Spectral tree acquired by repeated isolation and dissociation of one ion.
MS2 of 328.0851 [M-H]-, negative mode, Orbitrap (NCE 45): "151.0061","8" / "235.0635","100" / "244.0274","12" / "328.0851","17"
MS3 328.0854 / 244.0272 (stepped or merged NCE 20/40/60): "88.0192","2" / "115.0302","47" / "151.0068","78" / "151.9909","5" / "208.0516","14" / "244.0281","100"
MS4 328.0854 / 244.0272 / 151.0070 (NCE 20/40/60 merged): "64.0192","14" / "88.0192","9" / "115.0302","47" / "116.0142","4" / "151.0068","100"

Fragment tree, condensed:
C17H15ClN3O2-, minus C5H8O gives C12H7ClN3O-
{"formula": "C17H16ClN3O2", "smiles": "CCCCC(=O)Nc1ccc(-c2nc3ncccc3o2)c(Cl)c1"}
